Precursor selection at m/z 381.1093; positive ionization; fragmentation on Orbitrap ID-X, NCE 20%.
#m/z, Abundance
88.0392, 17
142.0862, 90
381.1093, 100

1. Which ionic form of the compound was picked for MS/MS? [M+H]+
2. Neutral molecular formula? C15H19F3N2O4S
3. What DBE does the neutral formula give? 6
4. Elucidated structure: Cc1cc(C(F)(F)F)ccc1S(=O)(=O)NC1CCN(CC(=O)O)CC1
